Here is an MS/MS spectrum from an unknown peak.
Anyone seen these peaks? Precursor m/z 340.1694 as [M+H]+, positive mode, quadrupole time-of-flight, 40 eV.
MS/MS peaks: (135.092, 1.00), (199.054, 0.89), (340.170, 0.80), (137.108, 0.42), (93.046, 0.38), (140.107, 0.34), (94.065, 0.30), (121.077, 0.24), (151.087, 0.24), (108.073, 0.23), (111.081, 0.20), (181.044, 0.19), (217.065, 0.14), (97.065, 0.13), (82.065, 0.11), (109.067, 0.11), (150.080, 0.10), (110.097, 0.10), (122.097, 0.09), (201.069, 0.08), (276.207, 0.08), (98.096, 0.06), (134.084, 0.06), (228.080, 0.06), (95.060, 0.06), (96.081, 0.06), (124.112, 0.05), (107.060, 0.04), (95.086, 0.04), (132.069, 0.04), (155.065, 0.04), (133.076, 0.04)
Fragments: 140.107 C8H14NO+, 137.108 C8H13N2+, 135.092 C8H11N2+, 94.065 C6H8N+, 93.046 C5H5N2+
Formula: C16H25N3O3S
Groups: sulfonamide; pyrrolidine; pyrazole
Smiles: c1(S(=O)(=O)N2CC3(C)COCC3(C)C2)c2c(nn1C)CCCC2
